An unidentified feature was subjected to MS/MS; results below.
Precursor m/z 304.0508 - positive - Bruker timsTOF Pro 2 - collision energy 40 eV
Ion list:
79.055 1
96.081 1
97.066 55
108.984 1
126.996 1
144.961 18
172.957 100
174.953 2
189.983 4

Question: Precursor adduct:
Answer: [M+H]+
Question: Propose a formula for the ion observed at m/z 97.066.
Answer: C6H9O+
Question: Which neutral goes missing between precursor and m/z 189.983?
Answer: C6H10O2
Question: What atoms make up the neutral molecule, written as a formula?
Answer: C13H15Cl2NO3
Question: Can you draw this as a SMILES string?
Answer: CC1OCCC1(O)CNC(=O)c1cc(Cl)ccc1Cl
